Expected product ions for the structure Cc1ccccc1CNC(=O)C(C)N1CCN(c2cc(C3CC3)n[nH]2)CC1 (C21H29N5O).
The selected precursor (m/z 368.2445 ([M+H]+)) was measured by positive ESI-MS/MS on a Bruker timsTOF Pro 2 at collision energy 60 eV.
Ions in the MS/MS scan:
105.071, Intensität 8 | 122.073, Intensität 7 | 124.087, Intensität 6 | 134.072, Intensität 22 | 148.088, Intensität 6 | 150.103, Intensität 51 | 162.104, Intensität 12 | 175.098, Intensität 56 | 176.119, Intensität 21 | 189.114, Intensität 12 | 190.122, Intensität 100 | 219.162, Intensität 8
CCS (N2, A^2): 202.2
